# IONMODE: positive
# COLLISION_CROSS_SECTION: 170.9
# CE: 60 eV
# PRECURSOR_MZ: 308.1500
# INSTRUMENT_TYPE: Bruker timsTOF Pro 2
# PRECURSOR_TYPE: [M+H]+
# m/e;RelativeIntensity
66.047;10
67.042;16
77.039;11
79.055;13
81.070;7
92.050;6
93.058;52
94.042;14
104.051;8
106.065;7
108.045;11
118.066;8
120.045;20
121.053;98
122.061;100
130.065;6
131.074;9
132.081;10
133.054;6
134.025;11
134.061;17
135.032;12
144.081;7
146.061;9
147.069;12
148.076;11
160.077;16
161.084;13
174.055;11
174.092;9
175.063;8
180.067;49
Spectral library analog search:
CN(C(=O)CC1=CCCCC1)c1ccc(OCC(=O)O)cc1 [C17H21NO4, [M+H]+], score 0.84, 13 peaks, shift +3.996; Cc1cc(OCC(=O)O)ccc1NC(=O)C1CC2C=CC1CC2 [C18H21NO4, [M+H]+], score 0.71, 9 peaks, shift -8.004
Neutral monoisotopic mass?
307.1420
Formula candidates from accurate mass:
C17H25NS2 (-0.4 ppm), C16H21NO5 (+2.4 ppm), C11H22ClN5O3 (+5.2 ppm), C14H18FN5O2 (-5.6 ppm), C7H20F3N7OS (+8.2 ppm); 23 CHNOPSFCl formulas within 10 ppm
Deduce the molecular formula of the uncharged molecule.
C16H21NO5
Count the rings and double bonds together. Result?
7
Output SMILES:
CC1OCCCC1C(=O)N(C)c1ccc(OCC(=O)O)cc1
Identify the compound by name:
2-[4-(N-methyl-2-methyloxane-3-amido)phenoxy]acetic acid
